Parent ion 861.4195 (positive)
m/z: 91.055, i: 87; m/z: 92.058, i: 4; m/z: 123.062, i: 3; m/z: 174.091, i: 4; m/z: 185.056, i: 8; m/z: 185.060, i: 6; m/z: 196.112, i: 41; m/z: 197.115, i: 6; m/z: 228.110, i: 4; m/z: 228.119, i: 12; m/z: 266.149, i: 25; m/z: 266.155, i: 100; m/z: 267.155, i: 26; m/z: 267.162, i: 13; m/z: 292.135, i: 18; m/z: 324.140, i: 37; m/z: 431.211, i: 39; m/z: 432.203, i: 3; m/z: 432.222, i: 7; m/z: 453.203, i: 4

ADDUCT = [2M+H]+
FORMULA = C27H27FN2O2
FRAGMENTS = 324.140 C20H19FNO2+, 196.112 C14H14N+, 174.091 C11H12NO+
SMILES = c1cc(CCNC(=O)C2CCC(=O)N(Cc3ccccc3)C2c2ccccc2)ccc1F
INSTRUMENT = Bruker timsTOF Pro 2
COLLISION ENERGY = 60 eV
CCS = 294.0
